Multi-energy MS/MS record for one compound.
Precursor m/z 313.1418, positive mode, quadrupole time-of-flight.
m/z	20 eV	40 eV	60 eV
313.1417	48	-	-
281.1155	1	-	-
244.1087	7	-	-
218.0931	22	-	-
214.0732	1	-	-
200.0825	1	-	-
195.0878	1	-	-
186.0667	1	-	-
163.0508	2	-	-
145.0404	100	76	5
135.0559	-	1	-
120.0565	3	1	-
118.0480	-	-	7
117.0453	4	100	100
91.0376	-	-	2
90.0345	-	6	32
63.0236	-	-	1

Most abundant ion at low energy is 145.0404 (C8H5N2O+); at high energy it is 117.0453 (C7H5N2+).
Q: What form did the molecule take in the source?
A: [M+H]+
Q: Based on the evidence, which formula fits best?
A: C15H16N6O2
Q: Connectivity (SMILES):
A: COC1CC(c2ncn[nH]2)N(C(=O)c2cc3cccn3cn2)C1
